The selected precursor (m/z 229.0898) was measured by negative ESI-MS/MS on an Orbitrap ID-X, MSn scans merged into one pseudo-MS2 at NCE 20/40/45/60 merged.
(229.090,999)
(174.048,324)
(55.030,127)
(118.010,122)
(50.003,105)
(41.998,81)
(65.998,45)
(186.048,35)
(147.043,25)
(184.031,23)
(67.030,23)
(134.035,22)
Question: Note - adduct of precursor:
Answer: [M-H]-
Question: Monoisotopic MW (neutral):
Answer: 230.0979
Question: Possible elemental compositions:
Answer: C12H11FN4 (+1.3 ppm), C8H16F2O5 (+2.2 ppm), C11H18O3S (-2.6 ppm), C9H12F2N4O (-3.7 ppm)
Question: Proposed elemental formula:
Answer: C9H12F2N4O
Question: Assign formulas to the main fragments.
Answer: 186.048 C7H6F2N3O-; 55.030 C2H3N2-; 41.998 CNO-
Question: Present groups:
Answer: secondary amine, piperazine, pyrimidine
Question: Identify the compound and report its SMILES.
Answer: N1CCN(c2nc(=O)cc(C(F)F)[nH]2)CC1
